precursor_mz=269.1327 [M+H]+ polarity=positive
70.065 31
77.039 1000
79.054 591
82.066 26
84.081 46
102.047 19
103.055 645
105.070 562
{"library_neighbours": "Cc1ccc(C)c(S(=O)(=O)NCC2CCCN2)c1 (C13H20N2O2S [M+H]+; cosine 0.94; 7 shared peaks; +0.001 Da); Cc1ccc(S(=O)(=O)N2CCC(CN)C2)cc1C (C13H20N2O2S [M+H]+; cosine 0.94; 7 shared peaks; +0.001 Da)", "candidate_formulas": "C10H21FN2O3S (-1.0 ppm), C13H20N2O2S (+3.3 ppm), C12H22ClFO3 (+4.7 ppm), C15H21ClO2 (+9.0 ppm); 19 CHNOPSFCl formulas within 10 ppm", "formula": "C13H20N2O2S", "fragments": "105.070 C8H9+; 103.055 C8H7+; 84.081 C5H10N+; 77.039 C6H5+; 70.065 C4H8N+", "smiles": "Cc1ccc(S(=O)(=O)N2CCCC2CN)c(C)c1", "instrument": "Bruker timsTOF Pro 2", "collision_energy": "60 eV", "ccs": "163.6"}
